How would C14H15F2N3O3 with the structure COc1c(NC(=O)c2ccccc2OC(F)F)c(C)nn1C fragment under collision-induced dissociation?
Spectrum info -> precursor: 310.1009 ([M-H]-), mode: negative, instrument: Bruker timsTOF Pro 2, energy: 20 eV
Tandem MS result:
        Mass       height
    245.0805          580
    260.1036          999
    295.0794           29
    295.0917           20
CCS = 167.4
